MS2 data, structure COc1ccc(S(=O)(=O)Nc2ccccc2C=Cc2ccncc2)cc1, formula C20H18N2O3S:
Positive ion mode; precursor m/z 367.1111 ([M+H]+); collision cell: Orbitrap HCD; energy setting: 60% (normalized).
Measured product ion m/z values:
* 195.0919 : 1.00 "C13H11N2+"
* 79.0414 : 0.16 "C5H5N+"
